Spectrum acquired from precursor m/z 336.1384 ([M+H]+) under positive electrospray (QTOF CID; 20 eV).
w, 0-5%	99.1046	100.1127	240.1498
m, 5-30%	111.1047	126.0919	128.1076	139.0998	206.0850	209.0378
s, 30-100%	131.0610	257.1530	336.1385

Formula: C16H21N3O3S
Smiles: CC1CCN(C(=O)CN(c2cccc(C#N)c2)S(C)(=O)=O)CC1
